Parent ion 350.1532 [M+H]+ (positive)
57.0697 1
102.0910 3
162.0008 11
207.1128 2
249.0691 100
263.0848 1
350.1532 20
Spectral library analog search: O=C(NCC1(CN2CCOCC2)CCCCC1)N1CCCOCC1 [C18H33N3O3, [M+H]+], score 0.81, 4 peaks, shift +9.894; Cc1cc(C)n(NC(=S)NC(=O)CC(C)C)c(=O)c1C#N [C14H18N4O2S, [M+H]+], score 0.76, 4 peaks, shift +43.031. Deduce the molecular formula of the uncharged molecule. C17H23N3O3S. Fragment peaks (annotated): 249.0691 C12H13N2O2S+; 162.0008 C8H4NOS+. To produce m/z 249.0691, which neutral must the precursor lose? C5H11NO. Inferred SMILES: CC(C)(C)C(=O)NC(=S)Nc1ccc(C(=O)N2CCOCC2)cc1. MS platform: Orbitrap ID-X. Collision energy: 20% (normalized).
